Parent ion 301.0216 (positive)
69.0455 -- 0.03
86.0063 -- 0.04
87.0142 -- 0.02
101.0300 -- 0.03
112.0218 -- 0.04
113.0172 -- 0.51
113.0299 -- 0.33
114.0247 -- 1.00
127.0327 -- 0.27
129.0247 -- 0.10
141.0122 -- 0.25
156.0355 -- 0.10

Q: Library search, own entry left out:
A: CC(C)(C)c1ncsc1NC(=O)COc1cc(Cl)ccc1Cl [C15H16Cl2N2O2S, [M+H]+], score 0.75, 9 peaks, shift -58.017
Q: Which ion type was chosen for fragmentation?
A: [M+H]+
Q: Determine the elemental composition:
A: C12H10ClFN2O2S
Q: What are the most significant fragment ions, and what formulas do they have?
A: 156.0355 C6H8N2OS+, 141.0122 C5H5N2OS+, 127.0327 C5H7N2S+, 114.0247 C4H6N2S+, 113.0172 C4H5N2S+, 86.0063 C3H4NS+
Q: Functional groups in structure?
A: amide, benzene ring, thiazole, aryl fluoride, aryl chloride
Q: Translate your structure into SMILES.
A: c1cc(OCC(=O)Nc2scnc2C)cc(Cl)c1F
Q: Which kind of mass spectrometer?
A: Bruker timsTOF Pro 2
Q: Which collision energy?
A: 40 eV
Q: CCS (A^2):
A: 170.1
